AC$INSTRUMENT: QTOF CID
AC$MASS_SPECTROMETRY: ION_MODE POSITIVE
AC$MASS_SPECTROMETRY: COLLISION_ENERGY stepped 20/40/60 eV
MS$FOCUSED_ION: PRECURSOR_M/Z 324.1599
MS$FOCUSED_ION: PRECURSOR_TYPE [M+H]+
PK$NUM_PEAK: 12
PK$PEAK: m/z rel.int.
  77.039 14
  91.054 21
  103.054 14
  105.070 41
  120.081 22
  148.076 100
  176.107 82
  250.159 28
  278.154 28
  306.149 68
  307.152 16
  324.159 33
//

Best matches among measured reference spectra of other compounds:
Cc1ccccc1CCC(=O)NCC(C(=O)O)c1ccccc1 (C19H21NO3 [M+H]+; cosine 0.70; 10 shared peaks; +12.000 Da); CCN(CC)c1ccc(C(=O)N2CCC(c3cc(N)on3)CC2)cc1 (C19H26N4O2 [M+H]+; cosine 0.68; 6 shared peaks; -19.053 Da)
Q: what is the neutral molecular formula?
C20H21NO3
Give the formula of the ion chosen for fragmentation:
C20H22NO3+
Identify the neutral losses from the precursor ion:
H2O (water) to 306.149; CH2O2 (formic acid (or H2O + CO)) to 278.154
Structural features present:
lactone; amide; benzene ring
Give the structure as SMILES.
CCN(C(=O)C1Cc2ccccc2C(=O)O1)c1cc(C)ccc1C
